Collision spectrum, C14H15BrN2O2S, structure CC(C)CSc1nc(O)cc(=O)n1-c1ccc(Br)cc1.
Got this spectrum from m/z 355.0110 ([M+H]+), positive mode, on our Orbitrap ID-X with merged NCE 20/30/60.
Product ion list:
355.011 : 100 / 298.948 : 95 / 171.975 : 35 / 213.932 : 35 / 230.958 : 25 / 68.997 : 22 / 86.023 : 20 / 239.965 : 15 / 93.057 : 14 / 135.013 : 11 / 57.070 : 11 / 196.971 : 9 / 161.047 : 6 / 59.990 : 6 / 287.021 : 4 / 193.959 : 3
